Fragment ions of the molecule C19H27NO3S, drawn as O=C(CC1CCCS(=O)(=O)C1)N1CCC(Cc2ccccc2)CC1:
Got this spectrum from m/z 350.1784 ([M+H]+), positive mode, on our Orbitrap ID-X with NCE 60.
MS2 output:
55.054	10	C4H7+
79.054	6	C6H7+
81.070	42	C6H9+
83.085	10	C6H11+
91.054	21	C7H7+
117.070	11	C9H9+
131.086	4	C10H11+
147.047	52	C6H11O2S+
174.128	3	C12H16N+
175.043	4	C7H11O3S+
176.143	81	C12H18N+
214.159	11	C15H20N+
242.154	100	C16H20NO+
284.201	2	C19H26NO+
